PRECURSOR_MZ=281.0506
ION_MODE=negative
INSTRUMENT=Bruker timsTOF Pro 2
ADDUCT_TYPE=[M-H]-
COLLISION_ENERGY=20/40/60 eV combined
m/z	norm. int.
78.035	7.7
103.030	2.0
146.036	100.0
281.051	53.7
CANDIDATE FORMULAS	C14H10N4OS (+1.2 ppm), C9H14O10 (-2.9 ppm), C11H8F6N2 (-4.6 ppm), C19H7FN2 (-5.1 ppm), C13H15ClN2OS (-5.3 ppm); 46 CHNOPSFCl formulas within 10 ppm
FORMULA	C14H10N4OS
GROUPS	amide, benzene ring, pyridine
SMILES	O=C(Nc1nc(-c2ccccc2)ns1)c1ccncc1
